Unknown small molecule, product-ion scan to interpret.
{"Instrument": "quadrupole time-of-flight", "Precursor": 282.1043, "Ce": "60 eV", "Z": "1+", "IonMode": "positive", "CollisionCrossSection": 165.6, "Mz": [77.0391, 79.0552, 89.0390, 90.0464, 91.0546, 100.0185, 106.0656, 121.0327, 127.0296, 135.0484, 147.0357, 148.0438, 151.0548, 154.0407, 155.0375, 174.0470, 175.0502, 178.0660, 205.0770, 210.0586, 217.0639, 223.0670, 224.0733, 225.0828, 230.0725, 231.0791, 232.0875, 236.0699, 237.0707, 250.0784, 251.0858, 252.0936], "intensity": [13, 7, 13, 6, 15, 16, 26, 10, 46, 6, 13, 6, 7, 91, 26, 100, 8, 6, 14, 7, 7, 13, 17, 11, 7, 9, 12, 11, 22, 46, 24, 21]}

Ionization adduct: [M+H]+
What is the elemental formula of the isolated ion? C16H13FN3O+
What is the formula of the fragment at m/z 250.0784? C15H9FN3+
Mass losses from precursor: CH2O (formaldehyde) to 252.0936
What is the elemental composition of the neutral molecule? C16H12FN3O
Predicted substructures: aniline nitrogen, benzene ring, pyrimidine, aryl fluoride
Tentative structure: Fc1cccc2c(Nc3ccc4c(c3)COC4)ncnc12
